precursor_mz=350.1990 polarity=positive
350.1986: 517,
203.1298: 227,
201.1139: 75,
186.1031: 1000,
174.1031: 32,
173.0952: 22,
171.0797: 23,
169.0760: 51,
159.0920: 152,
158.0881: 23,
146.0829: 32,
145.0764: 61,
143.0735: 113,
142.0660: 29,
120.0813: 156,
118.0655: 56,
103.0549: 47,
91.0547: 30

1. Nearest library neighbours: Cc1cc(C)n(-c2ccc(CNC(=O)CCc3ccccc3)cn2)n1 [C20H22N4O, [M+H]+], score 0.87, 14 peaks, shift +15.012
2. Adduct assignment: [M+H]+
3. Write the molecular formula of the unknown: C20H23N5O
4. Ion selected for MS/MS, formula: C20H24N5O+
5. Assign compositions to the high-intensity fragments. 203.1298 C11H15N4+; 186.1031 C11H12N3+; 120.0813 C8H10N+
6. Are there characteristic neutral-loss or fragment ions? 120.0813 = phenylalanine immonium
7. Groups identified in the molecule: amide; primary amine; benzene ring; pyridine; pyrazole
8. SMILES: c1(CC(N)C(=O)NCc2ccc(-n3nc(C)cc3C)nc2)ccccc1
9. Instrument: Bruker timsTOF Pro 2
10. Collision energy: 20/40/60 eV combined
